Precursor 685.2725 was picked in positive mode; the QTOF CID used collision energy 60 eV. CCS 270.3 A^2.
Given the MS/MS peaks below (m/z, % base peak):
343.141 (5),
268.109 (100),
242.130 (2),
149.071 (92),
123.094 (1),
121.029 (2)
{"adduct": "[2M+H]+", "formula": "C17H18N4O4", "precursor_ion": "C34H37N8O8+", "groups": "carboxylic acid, amide, benzene ring, pyrazole", "smiles": "O=C(O)CNC(=O)c1ccc(NC(=O)c2cnn3c2CCCC3)cc1", "name": "2-[(4-{4H,5H,6H,7H-pyrazolo[1,5-a]pyridine-3-amido}phenyl)formamido]acetic acid"}
